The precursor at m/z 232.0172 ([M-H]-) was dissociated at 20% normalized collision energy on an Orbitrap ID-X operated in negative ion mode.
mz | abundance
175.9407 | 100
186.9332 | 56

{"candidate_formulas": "C12H8ClNO2 (+0.5 ppm), C4H10Cl2FN5O (-0.7 ppm), C7H5F2N3O4 (-1.4 ppm), C7H11ClF3NS (-3.5 ppm), C10H4FN3O3 (+3.5 ppm); 12 CHNOPSFCl formulas within 5 ppm", "formula": "C12H8ClNO2", "rdbe": "9"}
